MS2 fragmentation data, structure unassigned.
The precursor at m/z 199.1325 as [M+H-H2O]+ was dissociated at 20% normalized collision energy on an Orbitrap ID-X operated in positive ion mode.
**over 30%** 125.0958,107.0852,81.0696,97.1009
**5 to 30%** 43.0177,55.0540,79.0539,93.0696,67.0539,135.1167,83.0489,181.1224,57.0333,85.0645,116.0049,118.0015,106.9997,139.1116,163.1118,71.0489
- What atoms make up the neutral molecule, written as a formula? C11H20O4
- Structure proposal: CCC(O)CC1CCC(C(C)C(=O)O)O1
- Any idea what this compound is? Homononactinic acid
